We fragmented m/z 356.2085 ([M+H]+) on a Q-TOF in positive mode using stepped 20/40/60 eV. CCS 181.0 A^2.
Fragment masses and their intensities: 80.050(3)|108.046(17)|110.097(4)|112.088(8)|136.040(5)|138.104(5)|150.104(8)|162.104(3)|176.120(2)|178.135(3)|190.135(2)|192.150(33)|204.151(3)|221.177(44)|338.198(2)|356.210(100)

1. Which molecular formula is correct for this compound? C19H25N5O2
2. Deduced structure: CC(C)c1n[nH]c(C2CN(C(=O)Cc3ccc(=O)[nH]c3)CC2C2CC2)n1
